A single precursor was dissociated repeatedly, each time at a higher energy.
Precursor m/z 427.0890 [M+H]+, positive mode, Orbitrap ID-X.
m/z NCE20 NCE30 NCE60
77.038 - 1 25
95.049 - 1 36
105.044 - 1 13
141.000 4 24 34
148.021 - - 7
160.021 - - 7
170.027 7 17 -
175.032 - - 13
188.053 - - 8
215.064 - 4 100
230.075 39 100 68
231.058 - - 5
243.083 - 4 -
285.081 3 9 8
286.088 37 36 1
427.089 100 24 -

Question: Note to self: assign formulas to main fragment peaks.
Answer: 230.075 C12H12N3S+, 170.027 C7H8NO2S+, 141.000 C6H5O2S+, 77.038 C6H5+
Question: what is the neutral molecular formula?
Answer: C20H18N4O3S2
Question: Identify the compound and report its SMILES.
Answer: S(=O)(=O)(NCc1nc(-c2cccc(-c3csc(CC)n3)c2)no1)c1ccccc1
Question: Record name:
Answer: N-({3-[3-(2-ETHYL-1,3-THIAZOL-4-YL)PHENYL]-1,2,4-OXADIAZOL-5-YL}METHYL)BENZENESULFONAMIDE
